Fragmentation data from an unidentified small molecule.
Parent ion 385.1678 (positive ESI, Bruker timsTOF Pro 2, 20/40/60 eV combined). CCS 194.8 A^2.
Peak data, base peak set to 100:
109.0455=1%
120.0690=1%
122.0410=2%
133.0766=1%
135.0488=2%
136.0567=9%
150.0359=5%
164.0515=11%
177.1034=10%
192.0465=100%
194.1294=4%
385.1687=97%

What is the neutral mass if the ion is [M+H]+? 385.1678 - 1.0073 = 384.1605 Da.
96 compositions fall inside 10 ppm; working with C20H21FN4O3 (+2.0 ppm; RDBE 12).
My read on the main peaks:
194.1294 C10H16N3O+, loss of C10H6FNO2
192.0465 C10H7FNO2+, loss of C10H15N3O
164.0515 C9H7FNO+, loss of C11H15N3O2
150.0359 C8H5FNO+, loss of C12H17N3O2
136.0567 C8H7FN+, loss of C12H15N3O3
Fragment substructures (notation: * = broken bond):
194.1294 *NCc1cccc(N2CCOCC2)n1
192.0465 *C(=O)c1cc2c(cc1F)NC(=O)CC2
164.0515 *c1cc2c(cc1F)NC(=O)CC2
Formula C20H21FN4O3 - structure C(=O)(NCc1cccc(N2CCOCC2)n1)c1cc2c(cc1F)NC(=O)CC2.
